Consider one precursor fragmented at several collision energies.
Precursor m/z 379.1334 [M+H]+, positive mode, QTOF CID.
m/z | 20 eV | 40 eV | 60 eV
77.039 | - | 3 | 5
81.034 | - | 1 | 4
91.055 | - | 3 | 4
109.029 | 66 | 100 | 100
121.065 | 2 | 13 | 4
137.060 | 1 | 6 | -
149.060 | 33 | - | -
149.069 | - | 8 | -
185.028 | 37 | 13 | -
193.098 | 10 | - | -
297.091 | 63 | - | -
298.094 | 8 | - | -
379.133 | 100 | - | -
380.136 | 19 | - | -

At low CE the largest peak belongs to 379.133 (C18H23N2O5S+); by high CE, 109.029 (C6H5O2+) is largest.
FRAGMENTS	297.091 C13H17N2O4S+, 185.028 C8H9O3S+, 149.060 C9H9O2+, 121.065 C8H9O+, 109.029 C6H5O2+
FORMULA	C18H22N2O5S
SMILES	CCOc1ccc(S(=O)(=O)N2CCN(C(=O)c3occc3C)CC2)cc1
